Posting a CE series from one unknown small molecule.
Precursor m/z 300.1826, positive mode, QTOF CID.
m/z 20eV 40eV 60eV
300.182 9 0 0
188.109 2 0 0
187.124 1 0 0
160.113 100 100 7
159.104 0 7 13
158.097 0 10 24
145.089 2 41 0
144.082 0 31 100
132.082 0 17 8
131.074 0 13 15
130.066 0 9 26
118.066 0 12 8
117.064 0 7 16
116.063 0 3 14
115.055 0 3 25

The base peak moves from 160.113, C11H14N+, at the lowest energy to 144.082, C10H10N+, at the highest.
- How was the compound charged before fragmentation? [M+H]+
- Fragment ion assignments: 160.113 C11H14N+; 159.104 C11H13N+; 158.097 C11H12N+; 145.089 C10H11N+; 144.082 C10H10N+; 132.082 C9H10N+; 131.074 C9H9N+; 130.066 C9H8N+
- what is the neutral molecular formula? C16H21N5O
- Proposed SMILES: CC(NC(=O)C1(c2ccc(N(C)C)cc2)CC1)c1nc[nH]n1
